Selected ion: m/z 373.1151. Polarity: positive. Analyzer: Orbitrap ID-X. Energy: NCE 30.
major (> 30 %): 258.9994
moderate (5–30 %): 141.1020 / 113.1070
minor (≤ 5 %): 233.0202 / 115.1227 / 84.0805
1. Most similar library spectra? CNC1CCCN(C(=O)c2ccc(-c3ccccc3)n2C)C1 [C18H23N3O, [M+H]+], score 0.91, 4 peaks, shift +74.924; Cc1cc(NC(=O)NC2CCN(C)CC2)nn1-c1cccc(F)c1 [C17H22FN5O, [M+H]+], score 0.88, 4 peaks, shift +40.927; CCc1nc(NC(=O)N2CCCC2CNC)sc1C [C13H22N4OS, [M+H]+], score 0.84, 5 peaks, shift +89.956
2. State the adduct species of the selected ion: [M+H]+
3. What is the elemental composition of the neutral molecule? C18H20N4OS2
4. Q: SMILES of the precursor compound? CNC1CCCN(C(=O)c2cc3sc(Nc4ccccc4)nc3s2)C1
